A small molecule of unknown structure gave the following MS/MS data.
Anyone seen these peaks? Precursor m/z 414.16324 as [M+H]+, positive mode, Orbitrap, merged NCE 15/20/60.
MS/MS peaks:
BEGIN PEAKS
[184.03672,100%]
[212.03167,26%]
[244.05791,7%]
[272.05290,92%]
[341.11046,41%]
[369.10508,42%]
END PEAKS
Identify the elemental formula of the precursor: C19H23F3N3O4+. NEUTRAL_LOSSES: C2H7N (dimethylamine or ethylamine) to 369.10508. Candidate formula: C19H22F3N3O4. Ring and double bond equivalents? 9. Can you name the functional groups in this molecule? amide; methoxy; benzene ring; trifluoromethyl. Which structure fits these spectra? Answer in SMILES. COCCN(CC(=O)N(C)C)C(=O)c1nc(-c2cccc(C(F)(F)F)c2)oc1C.
